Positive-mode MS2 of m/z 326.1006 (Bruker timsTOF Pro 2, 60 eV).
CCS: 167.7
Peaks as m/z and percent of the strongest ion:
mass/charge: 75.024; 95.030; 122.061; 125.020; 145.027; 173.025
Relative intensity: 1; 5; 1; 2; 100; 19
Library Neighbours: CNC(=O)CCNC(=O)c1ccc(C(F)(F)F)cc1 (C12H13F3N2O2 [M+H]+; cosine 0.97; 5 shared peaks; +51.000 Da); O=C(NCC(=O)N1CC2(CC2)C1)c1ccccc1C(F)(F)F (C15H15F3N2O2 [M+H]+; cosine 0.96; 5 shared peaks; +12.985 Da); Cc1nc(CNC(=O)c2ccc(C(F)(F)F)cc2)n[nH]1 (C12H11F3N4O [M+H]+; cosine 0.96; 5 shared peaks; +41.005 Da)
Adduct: [M+H]+
Formula: C16H14F3NO3
Fragments: 145.027 C7H4F3+
Smiles: O=C(c1cccc(C(F)(F)F)c1)N1CCOC(c2ccco2)C1
